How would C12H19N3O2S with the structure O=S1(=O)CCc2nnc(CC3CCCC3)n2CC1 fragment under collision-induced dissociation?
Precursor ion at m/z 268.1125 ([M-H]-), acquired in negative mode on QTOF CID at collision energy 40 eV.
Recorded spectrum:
BIG PEAKS, >30%: m/z 90.9858 [C2H3O2S-] 176.1197 [C10H14N3-]
MID-SIZE PEAKS, 5-30%: m/z 63.9621 [O2S-] 64.9706 [HO2S-] 107.0496 178.1356 [C10H16N3-] 189.1282 [C11H15N3-]
SMALL PEAKS, <5%: m/z 80.0507 109.0630 206.0753 [C10H12N3S-]
